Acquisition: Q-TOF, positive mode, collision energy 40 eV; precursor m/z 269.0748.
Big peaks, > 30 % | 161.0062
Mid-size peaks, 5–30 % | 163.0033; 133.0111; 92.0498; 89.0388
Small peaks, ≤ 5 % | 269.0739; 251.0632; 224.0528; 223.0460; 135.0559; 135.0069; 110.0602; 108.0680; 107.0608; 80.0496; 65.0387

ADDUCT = [M+H]+
CANDIDATE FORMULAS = C7H14ClFN6S (+0.8 ppm), C15H12N2OS (+1.8 ppm), C13H17O2PS (-4.3 ppm), C9H14F2N2O3S (-6.7 ppm), C17H10F2O (-9.1 ppm); 33 CHNOPSFCl formulas within 10 ppm
FORMULA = C15H12N2OS
GROUPS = amide; benzene ring; pyridine; thiophene
SMILES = N(Cc1cccnc1)C(=O)c1csc2ccccc12
